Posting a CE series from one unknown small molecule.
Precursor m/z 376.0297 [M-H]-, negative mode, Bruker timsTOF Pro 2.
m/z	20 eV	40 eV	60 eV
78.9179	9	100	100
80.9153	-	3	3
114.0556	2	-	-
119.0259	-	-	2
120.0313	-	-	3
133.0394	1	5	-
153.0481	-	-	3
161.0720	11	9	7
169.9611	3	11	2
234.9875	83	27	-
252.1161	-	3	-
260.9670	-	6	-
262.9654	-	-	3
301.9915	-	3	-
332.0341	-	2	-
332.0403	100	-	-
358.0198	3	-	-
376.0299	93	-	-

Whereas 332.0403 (C15H15BrN3O-) is the most intense fragment under gentle conditions, 78.9179 (Br-) prevails under harsh ones.
1. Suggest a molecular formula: C16H16BrN3O3
2. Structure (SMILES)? Cc1c(C(=O)N(CC(=O)O)C2CC2)cnn1-c1ccc(Br)cc1
